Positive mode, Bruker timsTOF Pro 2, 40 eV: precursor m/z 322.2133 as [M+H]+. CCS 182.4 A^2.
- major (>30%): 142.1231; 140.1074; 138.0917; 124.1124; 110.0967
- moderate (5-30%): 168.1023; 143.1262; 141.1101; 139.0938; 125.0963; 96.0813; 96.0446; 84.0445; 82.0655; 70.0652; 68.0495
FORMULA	C17H27N3O3
NAME	N-[1-(2-methylcyclopropyl)-5-oxopyrrolidin-3-yl]-2-(oxolan-2-yl)pyrrolidine-1-carboxamide
SMILES	CC1CC1N1CC(NC(=O)N2CCCC2C2CCCO2)CC1=O
